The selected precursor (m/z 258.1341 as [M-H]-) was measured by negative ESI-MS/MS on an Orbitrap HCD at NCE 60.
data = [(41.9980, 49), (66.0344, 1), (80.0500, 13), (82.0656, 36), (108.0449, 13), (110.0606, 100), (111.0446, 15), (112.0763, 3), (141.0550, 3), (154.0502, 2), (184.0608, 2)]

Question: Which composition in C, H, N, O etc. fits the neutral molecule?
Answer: C12H21NO5
Question: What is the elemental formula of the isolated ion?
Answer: C12H20NO5-
Question: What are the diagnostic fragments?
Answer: 41.9980 = cyanate
Question: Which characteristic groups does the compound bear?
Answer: carboxylic acid; carbamate
Question: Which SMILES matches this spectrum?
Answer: CC(C)(C)OC(=O)NC(C(=O)O)C1CCOCC1
